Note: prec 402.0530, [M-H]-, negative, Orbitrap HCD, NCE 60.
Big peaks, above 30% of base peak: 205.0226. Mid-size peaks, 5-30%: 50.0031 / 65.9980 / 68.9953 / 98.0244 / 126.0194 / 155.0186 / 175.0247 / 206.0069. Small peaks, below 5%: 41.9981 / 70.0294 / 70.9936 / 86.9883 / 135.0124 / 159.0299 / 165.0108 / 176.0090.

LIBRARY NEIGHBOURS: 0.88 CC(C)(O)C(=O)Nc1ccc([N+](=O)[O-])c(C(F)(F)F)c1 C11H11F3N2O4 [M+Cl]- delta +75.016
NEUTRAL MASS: 403.0603
CANDIDATE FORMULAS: C13H11F6N3O5 (0.0 ppm), C17H14F4NO4P (+1.5 ppm), C11H16F6NO6P (-4.1 ppm); 112 CHNOPSFCl formulas within 5 ppm
FORMULA: C13H11F6N3O5
FRAGMENTS: 205.0226 C7H4F3N2O2-; 175.0247 C7H4F3NO-; 68.9953 CF3-
DIAGNOSTIC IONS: 41.9981 = cyanate
NAME: Topilutamide
SMILES: CC(O)(CNC(=O)C(F)(F)F)C(=O)Nc1ccc([N+](=O)[O-])c(C(F)(F)F)c1
